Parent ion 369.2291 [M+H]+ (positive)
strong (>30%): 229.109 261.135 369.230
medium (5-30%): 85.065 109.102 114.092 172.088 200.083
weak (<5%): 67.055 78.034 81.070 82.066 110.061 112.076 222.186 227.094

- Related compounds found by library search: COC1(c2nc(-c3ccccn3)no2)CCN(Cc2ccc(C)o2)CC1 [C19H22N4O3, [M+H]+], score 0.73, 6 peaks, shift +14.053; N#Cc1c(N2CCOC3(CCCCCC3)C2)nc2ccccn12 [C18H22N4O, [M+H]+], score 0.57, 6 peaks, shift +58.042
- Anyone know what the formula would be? C21H28N4O2
- Top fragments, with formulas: 261.135 C13H17N4O2+, 229.109 C12H13N4O+, 200.083 C11H10N3O+, 172.088 C10H10N3+, 114.092 C6H12NO+, 109.102 C8H13+, 85.065 C5H9O+
- Can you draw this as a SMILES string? COC1(c2nc(-c3ccccn3)no2)CCN(C2C=CCCCCC2)CC1
- Instrument: Bruker timsTOF Pro 2
- Energy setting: stepped 20/40/60 eV
- CCS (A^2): 188.0
